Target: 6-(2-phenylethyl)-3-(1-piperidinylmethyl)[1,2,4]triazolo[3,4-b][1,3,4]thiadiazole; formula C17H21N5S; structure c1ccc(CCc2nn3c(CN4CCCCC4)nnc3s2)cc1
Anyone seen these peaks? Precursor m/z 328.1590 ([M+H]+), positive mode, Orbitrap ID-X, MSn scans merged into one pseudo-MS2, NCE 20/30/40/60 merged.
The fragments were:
[98.0963, 100] C6H12N+ | [55.0542, 20] C4H7+ | [70.0650, 11] C4H8N+ | [328.1591, 10] C17H22N5S+ | [42.0339, 8] C2H4N+ | [69.0698, 6] C5H9+ | [41.0386, 4] C3H5+ | [44.0495, 4] C2H6N+
